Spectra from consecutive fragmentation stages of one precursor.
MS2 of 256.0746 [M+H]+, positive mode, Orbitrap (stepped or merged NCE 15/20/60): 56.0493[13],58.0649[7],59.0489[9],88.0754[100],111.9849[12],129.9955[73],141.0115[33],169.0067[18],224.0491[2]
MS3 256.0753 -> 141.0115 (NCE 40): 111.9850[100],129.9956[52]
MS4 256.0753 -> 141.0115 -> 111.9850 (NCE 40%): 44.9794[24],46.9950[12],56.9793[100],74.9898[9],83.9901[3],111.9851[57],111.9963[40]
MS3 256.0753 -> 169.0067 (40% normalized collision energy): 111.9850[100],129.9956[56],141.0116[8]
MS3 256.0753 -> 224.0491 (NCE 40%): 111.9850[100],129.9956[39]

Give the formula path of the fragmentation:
C10H14N3O3S+ -(C5H9NO2)-> C5H5N2OS+ -(CH3N)-> C4H2NOS+
C10H14N3O3S+ -(C4H9NO)-> C6H5N2O2S+
C10H14N3O3S+ -(CH4O)-> C9H10N3O2S+
State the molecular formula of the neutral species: C10H13N3O3S. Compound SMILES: COCCN1CN(C(=O)c2cscn2)CC1=O.
